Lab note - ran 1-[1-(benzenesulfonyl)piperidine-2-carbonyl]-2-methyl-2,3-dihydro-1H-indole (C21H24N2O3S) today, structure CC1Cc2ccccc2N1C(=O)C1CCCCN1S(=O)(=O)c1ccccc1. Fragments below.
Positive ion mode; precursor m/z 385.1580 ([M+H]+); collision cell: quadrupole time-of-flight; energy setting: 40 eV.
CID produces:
large [>30%]: m/z 77.039, 141.001, 224.075
medium [5-30%]: m/z 226.072
small [<5%]: m/z 142.998
